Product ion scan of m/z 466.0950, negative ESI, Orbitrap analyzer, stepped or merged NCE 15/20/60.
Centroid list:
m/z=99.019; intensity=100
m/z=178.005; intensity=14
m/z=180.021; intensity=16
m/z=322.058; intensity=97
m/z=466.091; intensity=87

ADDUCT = [M+Cl]-
FORMULA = C21H22ClN3O5
SMILES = O=C(CNC(=O)OCc1ccccc1)NCCN1Cc2cc(Cl)ccc2OCC1=O
